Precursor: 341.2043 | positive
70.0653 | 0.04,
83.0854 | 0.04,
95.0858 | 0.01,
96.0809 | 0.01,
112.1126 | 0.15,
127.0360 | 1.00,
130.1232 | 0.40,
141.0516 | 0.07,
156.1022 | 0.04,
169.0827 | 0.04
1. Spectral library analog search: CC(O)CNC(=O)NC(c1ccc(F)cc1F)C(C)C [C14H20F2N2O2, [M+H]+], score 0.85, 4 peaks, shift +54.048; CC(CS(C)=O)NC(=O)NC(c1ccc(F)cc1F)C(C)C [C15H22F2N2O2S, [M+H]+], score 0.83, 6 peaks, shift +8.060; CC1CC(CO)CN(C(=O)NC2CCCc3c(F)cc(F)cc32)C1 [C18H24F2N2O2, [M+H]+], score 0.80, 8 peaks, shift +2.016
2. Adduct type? [M+H]+
3. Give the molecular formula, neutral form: C18H26F2N2O2
4. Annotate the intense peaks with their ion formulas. 169.0827 C10H11F2+; 156.1022 C8H14NO2+; 130.1232 C7H16NO+; 127.0360 C7H5F2+; 112.1126 C7H14N+; 83.0854 C6H11+; 70.0653 C4H8N+
5. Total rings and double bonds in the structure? 6
6. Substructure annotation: alcohol; urea; benzene ring; piperidine; aryl fluoride
7. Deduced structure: CC(C)C(NC(=O)N1CCC(C)(CO)CC1)c1ccc(F)cc1F
8. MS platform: Bruker timsTOF Pro 2
9. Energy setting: 40 eV
10. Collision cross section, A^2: 181.3
